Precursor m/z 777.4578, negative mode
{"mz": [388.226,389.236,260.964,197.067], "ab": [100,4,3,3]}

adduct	[2M-H]-
neutral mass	389.2315
formula	C21H31N3O4
instrument	Bruker timsTOF Pro 2
collision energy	20 eV
